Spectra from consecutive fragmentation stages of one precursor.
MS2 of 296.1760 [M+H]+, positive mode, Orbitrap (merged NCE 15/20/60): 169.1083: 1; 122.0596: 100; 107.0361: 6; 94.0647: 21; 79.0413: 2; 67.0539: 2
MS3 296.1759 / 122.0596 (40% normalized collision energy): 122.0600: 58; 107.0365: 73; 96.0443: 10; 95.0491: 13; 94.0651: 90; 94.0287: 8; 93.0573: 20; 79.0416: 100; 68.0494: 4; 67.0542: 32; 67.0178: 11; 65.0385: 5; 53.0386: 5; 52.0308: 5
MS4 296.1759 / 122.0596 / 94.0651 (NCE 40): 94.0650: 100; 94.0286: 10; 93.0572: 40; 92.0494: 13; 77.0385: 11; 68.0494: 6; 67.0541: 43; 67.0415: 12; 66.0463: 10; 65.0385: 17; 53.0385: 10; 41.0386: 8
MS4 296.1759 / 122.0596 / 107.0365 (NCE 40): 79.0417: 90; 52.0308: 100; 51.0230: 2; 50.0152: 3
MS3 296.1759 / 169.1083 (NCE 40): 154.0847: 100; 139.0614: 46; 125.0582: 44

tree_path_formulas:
C18H22N3O+, minus C11H14N2 gives C7H8NO+, minus CO gives C6H8N+
C18H22N3O+, minus C11H14N2 gives C7H8NO+, minus CH3 gives C6H5NO+
Empirical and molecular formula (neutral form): C18H21N3O
Structural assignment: N1(C2CC2)CCN(C(=O)c2cc[nH]c2CC)c2ccccc21
